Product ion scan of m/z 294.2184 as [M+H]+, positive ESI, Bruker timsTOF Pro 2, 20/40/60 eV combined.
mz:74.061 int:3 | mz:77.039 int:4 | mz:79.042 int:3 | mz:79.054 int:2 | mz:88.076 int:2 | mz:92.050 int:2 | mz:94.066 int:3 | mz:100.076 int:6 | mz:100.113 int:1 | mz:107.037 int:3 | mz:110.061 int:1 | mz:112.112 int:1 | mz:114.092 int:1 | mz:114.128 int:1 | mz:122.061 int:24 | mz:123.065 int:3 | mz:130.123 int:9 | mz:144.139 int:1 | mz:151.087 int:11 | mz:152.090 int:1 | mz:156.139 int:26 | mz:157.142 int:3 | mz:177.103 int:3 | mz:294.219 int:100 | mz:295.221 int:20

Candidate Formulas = C13H28FN3O3 (-1.2 ppm), C16H27N3O2 (+2.7 ppm), C11H28ClN7 (+5.6 ppm), C11H25F2N7 (-9.6 ppm); 9 CHNOPSFCl formulas within 10 ppm
Formula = C16H27N3O2
Precursor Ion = C16H28N3O2+
Fragments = 156.139 C9H18NO+; 151.087 C8H11N2O+; 130.123 C7H16NO+; 122.061 C7H8NO+; 100.076 C5H10NO+
Diagnostic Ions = 100.076 = methylene-morpholinium
Rdbe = 5
Name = [(6-methoxypyridin-2-yl)methyl]({[4-(2-methylpropyl)morpholin-2-yl]methyl})amine
Smiles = COc1cccc(CNCC2CN(CC(C)C)CCO2)n1
